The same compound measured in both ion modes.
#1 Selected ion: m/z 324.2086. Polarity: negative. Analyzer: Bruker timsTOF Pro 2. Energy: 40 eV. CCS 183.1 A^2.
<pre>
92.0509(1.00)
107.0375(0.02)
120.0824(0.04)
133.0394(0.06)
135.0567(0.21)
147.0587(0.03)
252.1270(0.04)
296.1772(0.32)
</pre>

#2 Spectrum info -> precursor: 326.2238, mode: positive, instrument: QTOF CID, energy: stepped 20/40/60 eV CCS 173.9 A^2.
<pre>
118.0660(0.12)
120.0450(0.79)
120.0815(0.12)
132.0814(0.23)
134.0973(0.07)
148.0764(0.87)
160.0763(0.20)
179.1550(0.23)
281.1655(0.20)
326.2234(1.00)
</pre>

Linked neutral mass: 325.2159 from 324.2086 as [M-H]-; 325.2165 from 326.2238 as [M+H]+
1. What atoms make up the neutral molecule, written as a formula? C20H27N3O
2. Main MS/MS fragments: from the [M+H]+ precursor, 179.1550 C11H19N2+; 160.0763 C10H10NO+; 148.0764 C9H10NO+; 132.0814 C9H10N+; 120.0450 C7H6NO+
3. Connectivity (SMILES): CN(C)Cc1cccc(CCNC(=O)c2cc[nH]c2C2CCC2)c1
